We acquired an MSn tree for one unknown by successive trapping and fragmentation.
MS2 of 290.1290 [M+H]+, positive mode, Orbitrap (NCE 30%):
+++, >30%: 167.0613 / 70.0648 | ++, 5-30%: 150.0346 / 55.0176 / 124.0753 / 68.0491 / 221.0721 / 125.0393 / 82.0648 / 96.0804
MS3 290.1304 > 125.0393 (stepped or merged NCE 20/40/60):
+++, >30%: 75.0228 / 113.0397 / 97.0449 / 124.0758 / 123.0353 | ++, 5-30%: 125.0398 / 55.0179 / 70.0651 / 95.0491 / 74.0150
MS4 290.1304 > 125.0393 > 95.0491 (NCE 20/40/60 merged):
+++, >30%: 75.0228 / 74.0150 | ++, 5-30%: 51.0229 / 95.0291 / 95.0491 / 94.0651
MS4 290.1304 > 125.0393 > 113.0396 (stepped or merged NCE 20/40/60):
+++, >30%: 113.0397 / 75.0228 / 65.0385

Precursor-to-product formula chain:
C15H17FN3O2+ -(C8H11N3O)-> C7H6FO+ -(C)-> C6H6FO+
FORMULA: C15H16FN3O2
SMILES: Fc1ccc(OCc2noc(C3CC34CCNC4)n2)cc1
NAME: 1-{3-[(4-fluorophenoxy)methyl]-1,2,4-oxadiazol-5-yl}-5-azaspiro[2.4]heptane
